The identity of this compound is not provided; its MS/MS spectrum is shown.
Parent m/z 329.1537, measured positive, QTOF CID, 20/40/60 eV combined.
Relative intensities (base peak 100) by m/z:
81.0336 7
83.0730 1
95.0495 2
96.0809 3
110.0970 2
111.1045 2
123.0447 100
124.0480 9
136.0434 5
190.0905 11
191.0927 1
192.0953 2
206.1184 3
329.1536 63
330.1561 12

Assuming [M+H]+, what neutral mass results? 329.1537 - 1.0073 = 328.1464 Da.
Even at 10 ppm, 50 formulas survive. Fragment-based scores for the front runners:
C13H18F2N6O2 +1.5 ppm, 87%
C15H24N2O4S +2.3 ppm, 91%
C13H21FN6OS -5.3 ppm, 92%
Coverage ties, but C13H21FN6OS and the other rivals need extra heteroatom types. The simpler C15H24N2O4S is right (+2.3 ppm; RDBE 5).
How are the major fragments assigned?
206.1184 C12H16NO2+, loss of C3H9NO2S
190.0905 C8H16NO2S+, loss of C7H9NO2
136.0434 C4H10NO2S+, loss of C11H15NO2
123.0447 C7H7O2+, loss of C8H18N2O2S
81.0336 C5H5O+, loss of C10H20N2O3S
Fragments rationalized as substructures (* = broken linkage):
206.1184 *CCC(CC*)NC(=O)c1cc(C)oc1C
190.0905 *C1CCN(CCS(C)(=O)=O)CC1
123.0447 *C(=O)c1cc(C)oc1C
Structure: Cc1cc(C(=O)NC2CCN(CCS(C)(=O)=O)CC2)c(C)o1 (C15H24N2O4S).
